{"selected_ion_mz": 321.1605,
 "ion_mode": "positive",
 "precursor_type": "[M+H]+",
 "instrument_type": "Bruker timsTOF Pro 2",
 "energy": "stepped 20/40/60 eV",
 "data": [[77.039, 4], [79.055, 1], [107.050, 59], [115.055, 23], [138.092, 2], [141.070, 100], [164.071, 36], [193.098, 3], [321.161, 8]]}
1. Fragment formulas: 164.071 C9H10NO2+; 141.070 C11H9+; 107.050 C7H7O+
2. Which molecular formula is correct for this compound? C20H20N2O2
3. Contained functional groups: phenol; urea; benzene ring
4. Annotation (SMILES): CN(Cc1cccc(O)c1)C(=O)NCc1cccc2ccccc12
